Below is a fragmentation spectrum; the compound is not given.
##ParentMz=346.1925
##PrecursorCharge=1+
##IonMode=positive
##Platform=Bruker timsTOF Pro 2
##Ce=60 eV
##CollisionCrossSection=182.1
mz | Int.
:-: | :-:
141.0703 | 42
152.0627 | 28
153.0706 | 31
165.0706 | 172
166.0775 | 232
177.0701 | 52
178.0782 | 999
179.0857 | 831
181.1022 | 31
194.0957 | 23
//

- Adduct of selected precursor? [M+H]+
- Assigned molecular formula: C22H23N3O
- Which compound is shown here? N-({4'-[(1H-imidazol-1-yl)methyl]-[1,1'-biphenyl]-2-yl}methyl)cyclobutanecarboxamide
- SMILES: c1(-c2ccccc2CNC(=O)C2CCC2)ccc(Cn2ccnc2)cc1
